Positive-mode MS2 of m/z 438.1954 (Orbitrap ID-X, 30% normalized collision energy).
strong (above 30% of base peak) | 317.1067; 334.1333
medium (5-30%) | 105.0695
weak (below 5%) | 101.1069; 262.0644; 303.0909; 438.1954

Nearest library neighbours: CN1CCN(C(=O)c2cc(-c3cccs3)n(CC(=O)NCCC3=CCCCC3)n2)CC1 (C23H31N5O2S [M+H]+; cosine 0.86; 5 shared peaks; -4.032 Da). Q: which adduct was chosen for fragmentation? [M+H]+. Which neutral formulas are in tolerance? C23H27N5O2S (-1.0 ppm), C19H29F2NO8 (+4.6 ppm), C21H26F3N5S (+4.6 ppm); 76 CHNOPSFCl formulas within 5 ppm. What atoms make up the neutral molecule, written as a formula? C23H27N5O2S. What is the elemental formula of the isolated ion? C23H28N5O2S+. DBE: 13. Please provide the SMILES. CC(NC(=O)Cn1nc(C(=O)N2CCN(C)CC2)cc1-c1cccs1)c1ccccc1.
